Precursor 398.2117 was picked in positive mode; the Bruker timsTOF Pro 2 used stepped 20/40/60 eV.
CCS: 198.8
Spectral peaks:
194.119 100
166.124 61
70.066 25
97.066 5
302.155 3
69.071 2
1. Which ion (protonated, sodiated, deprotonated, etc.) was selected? [M+H]+
2. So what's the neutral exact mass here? 397.2035
3. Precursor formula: C19H32N3O4S+
4. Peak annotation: 194.119 C11H16NO2+, 166.124 C10H16NO+, 97.066 C6H9O+, 70.066 C4H8N+
5. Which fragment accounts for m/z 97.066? C6H9O+
6. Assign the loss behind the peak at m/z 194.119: C8H16N2O2S
7. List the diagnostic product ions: 70.066 = pyrrolinium (proline/pyrrolidine immonium)
8. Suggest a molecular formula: C19H31N3O4S
9. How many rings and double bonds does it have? 6
10. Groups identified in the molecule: amide; sulfonamide; pyrrolidine
11. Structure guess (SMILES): O=C(C1CCCN1C(=O)C1CCCC1)N1CC(S(=O)(=O)NC2CCCC2)C1
